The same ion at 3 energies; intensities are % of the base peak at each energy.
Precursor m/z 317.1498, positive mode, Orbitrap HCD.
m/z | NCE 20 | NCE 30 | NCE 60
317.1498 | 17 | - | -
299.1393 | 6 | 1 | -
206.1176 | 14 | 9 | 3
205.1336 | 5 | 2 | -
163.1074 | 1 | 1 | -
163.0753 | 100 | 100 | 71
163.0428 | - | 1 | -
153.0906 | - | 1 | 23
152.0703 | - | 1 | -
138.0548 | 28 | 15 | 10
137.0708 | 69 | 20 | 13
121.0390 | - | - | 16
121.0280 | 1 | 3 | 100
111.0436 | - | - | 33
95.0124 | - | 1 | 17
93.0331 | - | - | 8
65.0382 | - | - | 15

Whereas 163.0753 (C10H11O2+) is the most intense fragment under gentle conditions, 121.0280 (C7H5O2+) prevails under harsh ones.
{"adduct": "[M+H]+", "fragments": "206.1176 C12H16NO2+; 163.0753 C10H11O2+; 138.0548 C7H8NO2+; 137.0708 C7H9N2O+; 121.0280 C7H5O2+; 95.0124 C5H3O2+; 65.0382 C5H5+", "formula": "C17H20N2O4", "smiles": "CCCOc1cccc(C(=O)NCCNC(=O)c2ccco2)c1", "name": "N-{2-[(3-propoxybenzoyl)amino]ethyl}-2-furamide"}
